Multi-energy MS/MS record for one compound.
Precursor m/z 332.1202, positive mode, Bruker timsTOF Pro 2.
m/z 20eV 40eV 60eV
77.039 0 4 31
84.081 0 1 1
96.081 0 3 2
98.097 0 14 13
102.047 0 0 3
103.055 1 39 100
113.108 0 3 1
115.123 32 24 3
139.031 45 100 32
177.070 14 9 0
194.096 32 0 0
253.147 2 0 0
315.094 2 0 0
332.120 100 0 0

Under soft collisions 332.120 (C14H23ClN3O2S+) leads; under hard collisions 103.055 (C8H7+) leads.
What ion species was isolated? [M+H]+
Formula: C14H22ClN3O2S
Resolved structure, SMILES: C(NS(N)(=O)=O)C1CCCN(C(C)c2ccccc2Cl)C1
